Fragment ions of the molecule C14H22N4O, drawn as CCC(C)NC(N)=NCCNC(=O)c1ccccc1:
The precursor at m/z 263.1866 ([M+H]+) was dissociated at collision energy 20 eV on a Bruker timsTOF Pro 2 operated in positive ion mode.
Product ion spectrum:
mz	Relative
148.0764	1000
263.1876	795
165.1028	240
246.1607	187
190.0980	120
116.1189	104
105.0346	61
Collision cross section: 167.6
